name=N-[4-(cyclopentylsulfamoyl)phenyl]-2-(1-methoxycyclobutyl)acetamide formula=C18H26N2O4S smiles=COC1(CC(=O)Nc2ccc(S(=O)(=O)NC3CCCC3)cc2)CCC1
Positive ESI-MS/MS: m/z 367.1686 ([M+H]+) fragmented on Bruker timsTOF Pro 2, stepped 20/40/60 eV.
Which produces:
tall [>30%]: 175.123, 188.107 [C12H14NO+], 267.080 [C12H15N2O3S+], 335.143 [C17H23N2O3S+]
medium [5-30%]: 85.065 [C5H9O+], 107.061, 127.076 [C7H11O2+], 130.066 [C9H8N+], 156.012 [C6H6NO2S+], 159.068 [C10H9NO+], 173.039, 187.100 [C12H13NO+], 199.018, 241.101 [C11H17N2O2S+], 265.101 [C13H17N2O2S+], 293.133 [C15H21N2O2S+]
Collision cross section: 199.0
